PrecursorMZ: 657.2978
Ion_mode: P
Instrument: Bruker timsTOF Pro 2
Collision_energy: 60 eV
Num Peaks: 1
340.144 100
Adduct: [2M+Na]+
Formula: C17H20FN3O2
Precursor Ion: C34H40F2N6NaO4+
